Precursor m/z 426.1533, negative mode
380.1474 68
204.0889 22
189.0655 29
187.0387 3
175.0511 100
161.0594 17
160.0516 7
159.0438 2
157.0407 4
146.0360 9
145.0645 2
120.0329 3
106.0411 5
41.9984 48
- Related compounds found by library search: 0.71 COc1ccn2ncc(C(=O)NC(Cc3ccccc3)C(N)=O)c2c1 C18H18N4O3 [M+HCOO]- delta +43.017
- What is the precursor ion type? [M+HCOO]-
- Neutral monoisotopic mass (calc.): 381.1549
- Provide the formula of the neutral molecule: C18H19N7O3
- Identify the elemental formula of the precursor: C19H20N7O5-
- Annotate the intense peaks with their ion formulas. 380.1474 C18H18N7O3-; 204.0889 C9H10N5O-; 189.0655 C8H7N5O-; 175.0511 C9H7N2O2-; 160.0516 C8H6N3O-; 157.0407 C9H5N2O-; 41.9984 CNO-
- Any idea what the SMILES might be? COc1ccc(NC(=O)NCc2cccc(C(N)=O)c2)cc1-n1nnnc1C
- Instrument: Orbitrap ID-X, MSn scans merged into one pseudo-MS2
- Energy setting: NCE 15/20/40/60 merged
